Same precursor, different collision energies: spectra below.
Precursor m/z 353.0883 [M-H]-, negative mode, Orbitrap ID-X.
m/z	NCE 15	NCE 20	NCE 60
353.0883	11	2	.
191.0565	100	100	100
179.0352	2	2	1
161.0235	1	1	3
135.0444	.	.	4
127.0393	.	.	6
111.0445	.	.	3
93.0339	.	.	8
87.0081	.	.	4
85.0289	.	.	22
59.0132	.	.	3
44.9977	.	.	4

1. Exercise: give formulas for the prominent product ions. 191.0565 C7H11O6-, 85.0289 C4H5O2-
2. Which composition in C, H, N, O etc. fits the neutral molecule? C16H18O9
3. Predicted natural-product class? Shikimates and Phenylpropanoids; Phenylpropanoids (C6-C3); Cinnamic acids and derivatives
4. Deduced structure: O=C(C=Cc1ccc(O)c(O)c1)OC1(C(=O)O)CC(O)C(O)C(O)C1
5. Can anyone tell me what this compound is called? 1-Caffeoylquinic acid
